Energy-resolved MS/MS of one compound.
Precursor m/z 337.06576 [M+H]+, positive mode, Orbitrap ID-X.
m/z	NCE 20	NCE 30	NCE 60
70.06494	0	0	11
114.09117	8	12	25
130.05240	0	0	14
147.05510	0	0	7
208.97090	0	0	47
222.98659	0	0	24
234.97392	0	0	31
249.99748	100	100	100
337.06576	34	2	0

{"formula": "C14H17BrN4O", "smiles": "Brc1cnc(NCCN2CCOCC2)c2ncccc12"}
